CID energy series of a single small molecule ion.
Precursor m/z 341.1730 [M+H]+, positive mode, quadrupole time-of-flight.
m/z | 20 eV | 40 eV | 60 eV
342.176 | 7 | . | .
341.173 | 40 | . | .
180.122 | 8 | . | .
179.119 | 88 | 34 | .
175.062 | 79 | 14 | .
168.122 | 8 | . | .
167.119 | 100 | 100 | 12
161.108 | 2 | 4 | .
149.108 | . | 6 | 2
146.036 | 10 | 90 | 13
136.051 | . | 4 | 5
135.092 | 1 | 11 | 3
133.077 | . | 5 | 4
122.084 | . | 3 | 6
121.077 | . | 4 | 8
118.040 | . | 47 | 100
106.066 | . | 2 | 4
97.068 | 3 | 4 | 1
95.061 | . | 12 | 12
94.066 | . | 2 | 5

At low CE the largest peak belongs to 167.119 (C9H15N2O+); by high CE, 118.040 (C6H4N3+) is largest.
- Main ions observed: 179.119 C10H15N2O+; 175.062 C8H7N4O+; 167.119 C9H15N2O+; 146.036 C7H4N3O+; 135.092 C8H11N2+; 118.040 C6H4N3+; 95.061 C5H7N2+
- Chemical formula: C17H20N6O2
- Tentative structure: Cn1nccc1C1OCCCC1CNC(=O)c1ccc2nc[nH]c2n1
- Which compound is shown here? N-{[(2R,3S)-2-(1-methyl-1H-pyrazol-5-yl)oxan-3-yl]methyl}-3H-imidazo[4,5-b]pyridine-5-carboxamide
